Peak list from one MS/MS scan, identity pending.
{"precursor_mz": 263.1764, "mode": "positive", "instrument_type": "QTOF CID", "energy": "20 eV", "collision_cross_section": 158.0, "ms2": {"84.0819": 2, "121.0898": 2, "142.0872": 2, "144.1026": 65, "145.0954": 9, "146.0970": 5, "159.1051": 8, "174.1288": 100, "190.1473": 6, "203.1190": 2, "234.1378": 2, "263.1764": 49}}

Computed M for [M+H]+: 263.1764 - 1.0073 = 262.1691
Neutral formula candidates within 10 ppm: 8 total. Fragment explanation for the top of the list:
C12H23FN2O3 -0.6 ppm, 33%
C15H22N2O2 +3.8 ppm, 94%
C8H19FN8O +9.7 ppm, 64%
Peak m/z 144.1026 is consistent with C7H14NO2+, a subformula of C15H22N2O2 but not of C8H19FN8O.
The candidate C15H22N2O2 wins on explained fragment intensity; error +3.8 ppm, RDBE 6.
Identify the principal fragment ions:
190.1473 C12H18N2+, loss of C3H5O2
174.1288 C12H16N+, loss of C3H7NO2
159.1051 C11H13N+, loss of C4H10NO2
146.0970 C10H12N+, loss of C5H11NO2
144.1026 C7H14NO2+, loss of C8H9N
Substructure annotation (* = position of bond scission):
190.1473 *N1Cc2ccccc2N(C)CC1CC
174.1288 *Cc1ccccc1N(C)CC(*)CC
159.1051 *c1ccccc1N(C)CC(*)CC
Conclusion: 1-(3-ethyl-1-methyl-2,3,4,5-tetrahydro-1H-1,4-benzodiazepin-4-yl)-2-methoxyethan-1-one, C15H22N2O2, CCC1CN(C)c2ccccc2CN1C(=O)COC.
